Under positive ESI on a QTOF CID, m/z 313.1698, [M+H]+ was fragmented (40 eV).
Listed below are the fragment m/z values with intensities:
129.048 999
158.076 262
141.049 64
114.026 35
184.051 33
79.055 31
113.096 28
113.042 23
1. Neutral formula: C14H24N4O2S
2. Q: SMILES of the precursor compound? N(C(=O)NCc1nnc(C(C)C)s1)C(C)C1CCOCC1
